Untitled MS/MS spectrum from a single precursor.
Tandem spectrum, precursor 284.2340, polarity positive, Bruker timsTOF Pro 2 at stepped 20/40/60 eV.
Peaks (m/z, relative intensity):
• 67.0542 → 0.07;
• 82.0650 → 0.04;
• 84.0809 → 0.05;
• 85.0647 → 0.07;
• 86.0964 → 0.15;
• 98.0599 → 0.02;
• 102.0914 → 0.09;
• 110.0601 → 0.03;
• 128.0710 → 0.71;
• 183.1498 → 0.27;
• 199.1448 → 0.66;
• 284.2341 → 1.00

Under [M+H]+, neutral M equals 284.2340 - 1.0073 = 283.2267 Da.
10 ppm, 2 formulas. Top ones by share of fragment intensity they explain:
C15H29N3O2 +2.6 ppm, 100%
C8H26FN9O +8.1 ppm, 11%
best_formula=C15H29N3O2 ppm_error=+2.6 rdbe=3
Top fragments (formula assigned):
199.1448 C10H19N2O2+, loss of piperidine (C5H11N)
183.1498 C10H19N2O+, loss of C5H11NO
128.0710 C6H10NO2+, loss of C9H20N2
102.0914 C5H12NO+, loss of C10H18N2O
86.0964 C5H12N+, loss of C10H18N2O2
85.0647 C5H9O+, loss of C10H21N3O
84.0809 C5H10N+, loss of C10H20N2O2; tetrahydropyridinium (piperidine type)
82.0650 C5H8N+, loss of C10H22N2O2
67.0542 C5H7+, loss of C10H23N3O2
Give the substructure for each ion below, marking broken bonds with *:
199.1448 *C(C)(C)CNC(=O)N1CCC(CO)C1
183.1498 *C(=O)NCC(C)(C)N1CCCCC1
128.0710 *C(=O)N1CCC(CO)C1
102.0914 *N1CCC(CO)C1
This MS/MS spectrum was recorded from CC(C)(CNC(=O)N1CCC(CO)C1)N1CCCCC1, which has the formula C15H29N3O2.
Caveat: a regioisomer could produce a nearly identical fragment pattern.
